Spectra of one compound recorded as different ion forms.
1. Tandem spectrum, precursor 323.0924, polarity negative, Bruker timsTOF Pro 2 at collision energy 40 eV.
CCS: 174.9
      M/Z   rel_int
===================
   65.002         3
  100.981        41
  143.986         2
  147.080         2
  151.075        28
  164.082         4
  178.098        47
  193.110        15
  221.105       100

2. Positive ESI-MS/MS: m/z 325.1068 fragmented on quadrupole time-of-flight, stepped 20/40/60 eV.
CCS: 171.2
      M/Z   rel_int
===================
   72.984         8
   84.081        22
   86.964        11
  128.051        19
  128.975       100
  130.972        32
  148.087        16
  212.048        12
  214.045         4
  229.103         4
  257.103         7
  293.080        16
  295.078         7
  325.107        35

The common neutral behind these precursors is 324.0997 from 323.0924 as [M-H]-; 324.0995 from 325.1068 as [M+H]+.
Formula	C14H17ClN4O3
Fragments	from the [M+H]+ precursor, 293.080 C13H14ClN4O2+, 148.087 C8H10N3+, 128.975 C5H2ClO2+, 128.051 C9H6N+, 84.081 C5H10N+
Smiles	COCc1n[nH]c(C2CCCCN2C(=O)c2ccoc2Cl)n1
